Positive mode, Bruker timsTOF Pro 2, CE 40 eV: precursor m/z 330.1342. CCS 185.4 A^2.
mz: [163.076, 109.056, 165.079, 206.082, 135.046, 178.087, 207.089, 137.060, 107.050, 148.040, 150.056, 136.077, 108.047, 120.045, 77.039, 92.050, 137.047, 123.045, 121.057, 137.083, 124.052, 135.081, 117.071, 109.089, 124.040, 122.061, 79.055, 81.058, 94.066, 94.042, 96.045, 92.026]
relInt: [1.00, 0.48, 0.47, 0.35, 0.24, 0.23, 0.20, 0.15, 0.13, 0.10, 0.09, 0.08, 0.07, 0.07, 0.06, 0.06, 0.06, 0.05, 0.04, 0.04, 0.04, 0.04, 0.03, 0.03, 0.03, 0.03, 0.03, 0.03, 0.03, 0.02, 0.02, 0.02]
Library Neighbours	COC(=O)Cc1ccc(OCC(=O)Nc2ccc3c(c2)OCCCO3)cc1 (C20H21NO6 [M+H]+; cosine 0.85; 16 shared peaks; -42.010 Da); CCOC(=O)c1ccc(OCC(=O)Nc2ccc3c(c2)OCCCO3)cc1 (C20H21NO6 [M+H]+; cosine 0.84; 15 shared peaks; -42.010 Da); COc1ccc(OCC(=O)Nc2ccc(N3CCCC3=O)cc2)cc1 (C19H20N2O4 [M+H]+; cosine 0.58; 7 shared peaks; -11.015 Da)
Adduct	[M+H]+
Formula	C18H19NO5
Precursor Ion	C18H20NO5+
Smiles	COc1ccc(OCC(=O)Nc2ccc3c(c2)OCCCO3)cc1
